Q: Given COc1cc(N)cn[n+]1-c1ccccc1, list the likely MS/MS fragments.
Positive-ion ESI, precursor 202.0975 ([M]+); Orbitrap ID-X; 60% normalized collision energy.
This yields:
M/Z, Abundance %, Ion
54.0338, 35, 
77.0385, 27, C6H5+
79.0542, 22, C6H7+
91.0542, 40, 
93.0573, 47, 
95.0242, 22, C4H3N2O+
95.0491, 100, 
104.0495, 33, 
105.0448, 17, 
106.0652, 31, 
119.0367, 10, 
130.0653, 13, 
131.0606, 10, 
132.0684, 10, 
170.0719, 10, C10H8N3+
186.0669, 48, C10H8N3O+
